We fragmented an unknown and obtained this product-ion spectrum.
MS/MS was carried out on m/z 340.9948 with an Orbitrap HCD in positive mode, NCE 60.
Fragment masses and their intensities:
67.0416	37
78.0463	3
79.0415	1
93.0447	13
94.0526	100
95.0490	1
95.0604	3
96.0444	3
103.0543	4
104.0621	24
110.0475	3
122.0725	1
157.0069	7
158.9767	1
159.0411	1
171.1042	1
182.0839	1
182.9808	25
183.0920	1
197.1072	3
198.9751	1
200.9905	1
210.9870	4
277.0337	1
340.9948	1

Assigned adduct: [M+H]+. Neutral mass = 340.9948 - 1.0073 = 339.9875 Da.
The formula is C13H13BrN2O2S (-1.7 ppm, RDBE 8).
Diagnostic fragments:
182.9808 C8H8Br+, loss of C5H6N2O2S
157.0069 C5H5N2O2S+, loss of C8H9Br
104.0621 C8H8+, loss of C5H6BrN2O2S
103.0543 C8H7+, loss of C5H7BrN2O2S
95.0604 C5H7N2+, loss of C8H7BrO2S
94.0526 C5H6N2+, loss of C8H8BrO2S
93.0447 C5H5N2+, loss of C8H9BrO2S
Annotation: Cc1cc(Br)c(S(=O)(=O)Nc2ccncc2)cc1C, C13H13BrN2O2S
